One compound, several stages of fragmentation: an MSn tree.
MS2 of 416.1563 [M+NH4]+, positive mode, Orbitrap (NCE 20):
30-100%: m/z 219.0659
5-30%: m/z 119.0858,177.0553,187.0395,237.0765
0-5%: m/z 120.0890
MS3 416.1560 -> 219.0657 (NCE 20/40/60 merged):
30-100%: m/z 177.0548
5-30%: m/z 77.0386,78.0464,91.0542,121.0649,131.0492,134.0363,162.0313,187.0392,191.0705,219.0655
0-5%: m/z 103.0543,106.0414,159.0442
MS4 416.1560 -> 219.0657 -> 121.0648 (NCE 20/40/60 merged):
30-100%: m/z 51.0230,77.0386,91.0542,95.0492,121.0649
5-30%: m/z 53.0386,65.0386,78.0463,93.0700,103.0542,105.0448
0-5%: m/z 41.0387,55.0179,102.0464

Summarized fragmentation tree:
C18H26NO10+ -(C6H15NO6)-> C12H11O4+ -(C4H2O3)-> C8H9O+
{"formula": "C18H22O10", "class": "Carbohydrates and carbohydrate conjugates", "smiles": "COc1c(OC2OC(CO)C(O)C(O)C2O)c(CCC(=O)O)cc2ccoc12", "name": "Cnidioside B"}
